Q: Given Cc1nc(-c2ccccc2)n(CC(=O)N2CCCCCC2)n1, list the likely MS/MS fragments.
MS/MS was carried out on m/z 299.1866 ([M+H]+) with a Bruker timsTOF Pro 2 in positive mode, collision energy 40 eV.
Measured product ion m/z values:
**> 30 %** 98.097 [C6H12N+]
**5–30 %** 112.113 [C7H14N+]	200.082 [C11H10N3O+]	299.187 [C17H23N4O+]
**≤ 5 %** 81.070 [C6H9+]	104.050	131.061	140.107 [C8H14NO+]	172.087 [C10H10N3+]
CCS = 176.9
